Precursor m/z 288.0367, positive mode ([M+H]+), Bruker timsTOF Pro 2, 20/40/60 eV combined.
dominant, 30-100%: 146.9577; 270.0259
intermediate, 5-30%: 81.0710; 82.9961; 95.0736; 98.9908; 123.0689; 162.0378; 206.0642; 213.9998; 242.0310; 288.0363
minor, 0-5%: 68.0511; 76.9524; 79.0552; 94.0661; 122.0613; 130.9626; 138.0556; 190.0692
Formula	C11H13NO4S2
Groups	carboxylic acid; sulfonamide; pyrrolidine; thiophene
Smiles	O=C(O)C1CC2CCC1N2S(=O)(=O)c1ccsc1
